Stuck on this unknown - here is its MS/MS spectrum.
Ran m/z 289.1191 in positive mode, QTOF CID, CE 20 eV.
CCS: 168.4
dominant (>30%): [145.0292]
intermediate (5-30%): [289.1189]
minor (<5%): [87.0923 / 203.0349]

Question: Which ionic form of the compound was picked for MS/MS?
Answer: [M+H]+
Question: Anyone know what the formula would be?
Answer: C15H16N2O4
Question: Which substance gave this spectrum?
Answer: 1-[4-(1-benzofuran-3-carbonyl)piperazin-1-yl]-2-hydroxyethan-1-one
Question: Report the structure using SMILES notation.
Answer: O=C(CO)N1CCN(C(=O)c2coc3ccccc23)CC1
